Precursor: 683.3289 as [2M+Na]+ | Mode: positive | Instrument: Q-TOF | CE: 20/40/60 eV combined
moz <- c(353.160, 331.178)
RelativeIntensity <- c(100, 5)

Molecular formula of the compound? C17H22N4O3. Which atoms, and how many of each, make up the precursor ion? C34H44N8NaO6+. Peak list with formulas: 353.160 C17H22N4NaO3+.
